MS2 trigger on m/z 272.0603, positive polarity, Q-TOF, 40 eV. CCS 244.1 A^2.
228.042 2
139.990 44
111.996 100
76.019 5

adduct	[M+H]+
formula	C11H11ClFN3O2
precursor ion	C11H12ClFN3O2+
fragments	139.990 C6H3ClNO+
smiles	NC(=O)C1CC(F)CN1C(=O)c1ccc(Cl)cn1
